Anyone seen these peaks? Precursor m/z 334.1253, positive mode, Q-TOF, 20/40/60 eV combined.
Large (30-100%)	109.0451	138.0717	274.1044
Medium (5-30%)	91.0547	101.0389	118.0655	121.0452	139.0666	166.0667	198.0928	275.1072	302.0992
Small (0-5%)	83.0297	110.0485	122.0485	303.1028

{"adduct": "[M+H]+", "formula": "C18H17F2NO3", "rdbe": "10", "smiles": "COC(=O)C(CNC(=O)Cc1cccc(F)c1)c1ccc(F)cc1"}
